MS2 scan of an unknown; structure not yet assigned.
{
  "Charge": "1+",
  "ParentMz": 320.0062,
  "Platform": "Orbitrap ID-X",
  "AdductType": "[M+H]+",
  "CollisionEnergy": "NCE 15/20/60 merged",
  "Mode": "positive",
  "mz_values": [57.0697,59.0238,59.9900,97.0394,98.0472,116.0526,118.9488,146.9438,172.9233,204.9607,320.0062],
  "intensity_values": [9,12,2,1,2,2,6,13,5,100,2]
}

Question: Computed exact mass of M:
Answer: 318.9990
Question: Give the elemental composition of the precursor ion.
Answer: C10H15BrN3O2S+
Question: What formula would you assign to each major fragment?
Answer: 204.9607 C5H6BrN2O2+, 172.9233 C5H2BrO2+, 146.9438 C4H4BrO+, 118.9488 C3H4Br+, 59.0238 CH3N2O+, 57.0697 C4H9+
Question: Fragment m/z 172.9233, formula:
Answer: C5H2BrO2+
Question: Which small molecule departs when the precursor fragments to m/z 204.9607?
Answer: C5H9NS
Question: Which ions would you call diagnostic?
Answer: 57.0697 = butyl cation
Question: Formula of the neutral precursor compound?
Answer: C10H14BrN3O2S
Question: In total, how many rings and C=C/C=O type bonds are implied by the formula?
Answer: 5
Question: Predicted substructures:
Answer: amide; furan; aryl bromide
Question: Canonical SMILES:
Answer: CC(C)CNC(=S)NNC(=O)c1ccc(Br)o1
Question: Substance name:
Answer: 2-(5-bromo-2-furoyl)-N-isobutylhydrazinecarbothioamide
